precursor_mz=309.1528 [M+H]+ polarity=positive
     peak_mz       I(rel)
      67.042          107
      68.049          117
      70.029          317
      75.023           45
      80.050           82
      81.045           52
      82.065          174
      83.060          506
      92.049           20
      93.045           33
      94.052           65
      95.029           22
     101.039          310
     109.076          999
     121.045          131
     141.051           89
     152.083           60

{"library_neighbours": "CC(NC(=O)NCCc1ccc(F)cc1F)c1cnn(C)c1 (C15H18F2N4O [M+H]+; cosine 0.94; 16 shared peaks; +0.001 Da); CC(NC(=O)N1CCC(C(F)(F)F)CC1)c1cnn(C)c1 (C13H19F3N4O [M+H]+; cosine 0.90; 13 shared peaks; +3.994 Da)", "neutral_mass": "308.1449", "formula": "C15H18F2N4O", "smiles": "CC(NC(=O)NC(C)c1ccc(F)cc1F)c1cnn(C)c1", "instrument": "Bruker timsTOF Pro 2", "collision_energy": "60 eV", "ccs": "173.6"}
